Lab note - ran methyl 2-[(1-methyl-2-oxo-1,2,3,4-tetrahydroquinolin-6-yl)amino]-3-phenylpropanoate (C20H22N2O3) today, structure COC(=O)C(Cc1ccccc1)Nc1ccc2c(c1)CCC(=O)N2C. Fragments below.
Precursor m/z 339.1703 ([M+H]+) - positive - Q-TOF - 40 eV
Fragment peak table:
121.0656 3 C8H9O+
133.0769 31 C8H9N2+
147.0923 4 C9H11N2+
148.0993 2 C9H12N2+
175.0874 14 C10H11N2O+
176.0953 100 C10H12N2O+
279.1492 6 C18H19N2O+
Collision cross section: 184.8
